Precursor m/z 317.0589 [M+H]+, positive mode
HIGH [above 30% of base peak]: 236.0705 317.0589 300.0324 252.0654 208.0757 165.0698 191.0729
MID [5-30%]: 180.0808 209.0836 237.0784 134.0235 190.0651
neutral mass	316.0518
formula	C15H12N2O4S
fragments	300.0324 C15H10NO4S+; 237.0784 C15H11NO2+; 236.0705 C15H10NO2+; 209.0836 C14H11NO+; 208.0757 C14H10NO+; 191.0729 C14H9N+; 190.0651 C14H8N+
rdbe	11
smiles	NS(=O)(=O)c1ccc(Nc2cc(=O)oc3ccccc23)cc1
instrument	Orbitrap ID-X, MSn scans merged into one pseudo-MS2
collision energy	NCE 20/30/40/60 merged
